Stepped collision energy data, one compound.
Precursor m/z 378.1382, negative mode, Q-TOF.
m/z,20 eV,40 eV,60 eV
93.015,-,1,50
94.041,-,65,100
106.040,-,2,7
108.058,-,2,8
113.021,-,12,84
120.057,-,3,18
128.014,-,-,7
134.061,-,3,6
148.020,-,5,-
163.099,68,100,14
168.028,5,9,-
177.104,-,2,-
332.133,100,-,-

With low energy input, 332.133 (C16H16F2N5O-) is the prominent product ion; with high energy input, 94.041 (C4H4N3-) is.
Determine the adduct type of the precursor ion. [M+HCOO]-. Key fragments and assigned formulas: 332.133 C16H16F2N5O-; 163.099 C8H11N4-; 120.057 C6H6N3-; 113.021 C6H3F2-; 94.041 C4H4N3-; 93.015 C6H2F-. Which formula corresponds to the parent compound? C16H17F2N5O. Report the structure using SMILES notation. O=C(NCc1cc(F)ccc1F)N1CCN(c2cccnn2)CC1.
